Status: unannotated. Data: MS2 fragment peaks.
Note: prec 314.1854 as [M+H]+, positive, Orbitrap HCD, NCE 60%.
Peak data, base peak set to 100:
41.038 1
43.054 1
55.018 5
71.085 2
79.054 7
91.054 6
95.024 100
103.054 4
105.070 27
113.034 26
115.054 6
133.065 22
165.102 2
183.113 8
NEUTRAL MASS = 313.1790
PRECURSOR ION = C18H24N3O2+
FRAGMENTS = 133.065 C9H9O+; 115.054 C9H7+; 105.070 C8H9+; 103.054 C8H7+; 95.024 C4H3N2O+; 91.054 C7H7+; 79.054 C6H7+; 55.018 C3H3O+
DIAGNOSTIC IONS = 91.054 = benzyl/tropylium
FORMULA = C18H23N3O2
RDBE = 9
GROUPS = amide, alcohol, benzene ring, pyrazole
SMILES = C(CC)(CC)n1ccc(C(=O)NC2c3ccccc3CC2O)n1
